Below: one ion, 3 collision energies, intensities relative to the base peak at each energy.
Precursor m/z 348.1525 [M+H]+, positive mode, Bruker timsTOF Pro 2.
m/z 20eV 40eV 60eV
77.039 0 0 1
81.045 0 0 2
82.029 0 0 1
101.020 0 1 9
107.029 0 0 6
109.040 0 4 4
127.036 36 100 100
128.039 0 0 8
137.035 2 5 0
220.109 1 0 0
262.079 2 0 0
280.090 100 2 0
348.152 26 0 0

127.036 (C7H5F2+) becomes the base peak at high energy, while 280.090 (C13H12F2N3O2+) holds that role at low energy.
FRAGMENTS	280.090 C13H12F2N3O2+, 127.036 C7H5F2+
FORMULA	C18H19F2N3O2
SMILES	COc1ccc(C(=O)N(Cc2cc(F)ccc2F)C2CCCC2)nn1
NAME	N-cyclopentyl-N-[(2,5-difluorophenyl)methyl]-6-methoxypyridazine-3-carboxamide
